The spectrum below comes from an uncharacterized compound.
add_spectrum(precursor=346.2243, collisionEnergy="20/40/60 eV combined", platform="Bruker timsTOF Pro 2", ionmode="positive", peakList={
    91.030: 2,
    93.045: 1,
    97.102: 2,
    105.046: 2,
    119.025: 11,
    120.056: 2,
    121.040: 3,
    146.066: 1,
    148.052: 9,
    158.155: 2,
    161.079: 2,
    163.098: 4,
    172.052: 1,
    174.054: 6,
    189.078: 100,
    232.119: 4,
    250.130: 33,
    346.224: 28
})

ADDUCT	[M+H]+
FORMULA	C18H27N5O2
SMILES	C1CCC(C)C(OCCNC(=O)Nc2cnc3c(c2)c(C)nn3C)C1
